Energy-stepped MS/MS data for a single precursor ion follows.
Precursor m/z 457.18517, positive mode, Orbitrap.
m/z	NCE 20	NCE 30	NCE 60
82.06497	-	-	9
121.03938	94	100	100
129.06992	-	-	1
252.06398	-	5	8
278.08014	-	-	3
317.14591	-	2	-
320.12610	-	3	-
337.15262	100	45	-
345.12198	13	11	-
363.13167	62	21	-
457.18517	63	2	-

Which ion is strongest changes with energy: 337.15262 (C18H20F3N2O+) at the low end, 121.03938 (C6H5N2O+) at the high end.
Q: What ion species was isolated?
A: [M+H]+
Q: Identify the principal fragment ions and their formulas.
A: 363.13167 C19H18F3N2O2+; 345.12198 C19H16F3N2O+; 337.15262 C18H20F3N2O+; 121.03938 C6H5N2O+
Q: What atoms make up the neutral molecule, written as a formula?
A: C24H23F3N4O2
Q: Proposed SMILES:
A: O=C(Nc1cccnc1)N1CCC(Cc2cccc(Oc3ccc(C(F)(F)F)cn3)c2)CC1
